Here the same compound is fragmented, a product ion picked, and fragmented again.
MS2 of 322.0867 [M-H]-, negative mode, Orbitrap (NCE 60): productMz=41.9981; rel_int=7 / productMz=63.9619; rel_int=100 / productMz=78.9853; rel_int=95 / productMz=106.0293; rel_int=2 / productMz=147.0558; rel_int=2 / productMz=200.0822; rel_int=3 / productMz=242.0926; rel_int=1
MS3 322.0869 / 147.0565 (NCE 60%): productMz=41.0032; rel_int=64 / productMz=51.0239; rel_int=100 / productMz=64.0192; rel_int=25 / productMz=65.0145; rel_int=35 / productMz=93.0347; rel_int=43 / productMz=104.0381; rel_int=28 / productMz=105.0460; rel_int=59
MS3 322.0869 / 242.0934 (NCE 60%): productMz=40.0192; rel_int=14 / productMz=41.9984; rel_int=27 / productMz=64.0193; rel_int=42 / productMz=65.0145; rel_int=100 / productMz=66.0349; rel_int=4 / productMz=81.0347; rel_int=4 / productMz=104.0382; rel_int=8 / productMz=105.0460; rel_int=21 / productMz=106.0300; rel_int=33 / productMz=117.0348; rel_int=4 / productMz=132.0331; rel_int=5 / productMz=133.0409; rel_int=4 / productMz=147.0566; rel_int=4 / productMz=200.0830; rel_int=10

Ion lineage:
C14H16N3O4S-, minus C6H9NO3S gives C8H7N2O-
C14H16N3O4S-, minus CH4O2S gives C13H12N3O2-
FORMULA: C14H17N3O4S
SMILES: Cc1ccc(-c2cc(C(=O)N3CCC(S(C)(=O)=O)C3)n[nH]2)o1
